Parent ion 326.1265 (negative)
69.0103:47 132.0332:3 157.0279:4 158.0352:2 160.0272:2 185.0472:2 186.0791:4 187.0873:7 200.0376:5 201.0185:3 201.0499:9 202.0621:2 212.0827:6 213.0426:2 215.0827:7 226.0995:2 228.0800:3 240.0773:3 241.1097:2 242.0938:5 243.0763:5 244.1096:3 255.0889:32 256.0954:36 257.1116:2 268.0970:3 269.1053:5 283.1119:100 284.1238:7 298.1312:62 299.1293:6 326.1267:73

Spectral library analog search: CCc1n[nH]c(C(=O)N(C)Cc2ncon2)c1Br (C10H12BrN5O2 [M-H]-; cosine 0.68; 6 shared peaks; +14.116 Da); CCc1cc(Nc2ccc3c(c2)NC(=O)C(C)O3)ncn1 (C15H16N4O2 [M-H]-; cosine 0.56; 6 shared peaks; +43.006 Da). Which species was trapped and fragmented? [M-H]-. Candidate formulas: C16H17N5O3 (+1.9 ppm), C8H22ClN9OS (-5.7 ppm), C11H17F4N5O2 (+5.9 ppm), C13H21N5O3S (-8.4 ppm), C11H15F2N9O (-9.1 ppm); 41 CHNOPSFCl formulas within 10 ppm. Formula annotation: C16H17N5O3. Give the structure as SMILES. c1nc(CN(C)C(=O)c2ccc3c(c2)[nH]c(=O)n3CC2CC2)no1. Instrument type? Bruker timsTOF Pro 2. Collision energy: 20/40/60 eV combined. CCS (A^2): 185.3.
